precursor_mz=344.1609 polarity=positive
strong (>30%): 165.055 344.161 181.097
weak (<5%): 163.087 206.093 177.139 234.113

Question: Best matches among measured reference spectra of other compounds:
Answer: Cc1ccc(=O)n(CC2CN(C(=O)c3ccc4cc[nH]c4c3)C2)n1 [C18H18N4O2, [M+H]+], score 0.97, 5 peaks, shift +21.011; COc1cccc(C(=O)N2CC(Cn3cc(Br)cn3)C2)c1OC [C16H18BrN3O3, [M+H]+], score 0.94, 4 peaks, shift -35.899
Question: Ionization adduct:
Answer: [M+H]+
Question: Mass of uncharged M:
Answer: 343.1532
Question: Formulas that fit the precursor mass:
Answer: C18H27ClFNS (-0.2 ppm), C18H21N3O4 (+1.2 ppm), C13H24F3N3O2S (-1.5 ppm), C14H25F3NO3P (+3.5 ppm), C16H26NO5P (-3.6 ppm); 23 CHNOPSFCl formulas within 5 ppm
Question: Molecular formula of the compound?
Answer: C18H21N3O4
Question: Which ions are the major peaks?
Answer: 165.055 C9H9O3+
Question: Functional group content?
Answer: amide, methoxy, benzene ring
Question: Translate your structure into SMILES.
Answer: COc1ccc(C(=O)N2CC(Cn3nc(C)ccc3=O)C2)c(OC)c1
Question: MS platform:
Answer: Orbitrap ID-X
Question: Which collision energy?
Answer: NCE 20
